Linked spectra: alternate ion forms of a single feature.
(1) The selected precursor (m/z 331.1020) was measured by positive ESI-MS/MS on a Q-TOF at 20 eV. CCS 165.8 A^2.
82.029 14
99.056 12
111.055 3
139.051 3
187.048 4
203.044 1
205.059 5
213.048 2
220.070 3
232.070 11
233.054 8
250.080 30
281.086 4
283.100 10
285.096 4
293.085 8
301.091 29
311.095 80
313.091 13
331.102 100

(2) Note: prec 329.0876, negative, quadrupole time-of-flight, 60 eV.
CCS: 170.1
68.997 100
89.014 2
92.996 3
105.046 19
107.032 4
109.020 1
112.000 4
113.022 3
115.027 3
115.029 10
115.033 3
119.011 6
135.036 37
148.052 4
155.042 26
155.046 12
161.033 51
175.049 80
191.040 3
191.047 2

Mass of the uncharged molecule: 330.0947 from 331.1020 as [M+H]+; 330.0949 from 329.0876 as [M-H]-.
formula: C13H13F3N4O3
fragments: from the [M-H]- precursor, 175.049 C7H6F3N2-, 161.033 C6H4F3N2-, 155.042 C7H5F2N2-, 115.029 C7H3N2-, 68.997 CF3-
smiles: O=C(Cn1nc(C(F)(F)F)c2c1CCOC2)NCc1cocn1
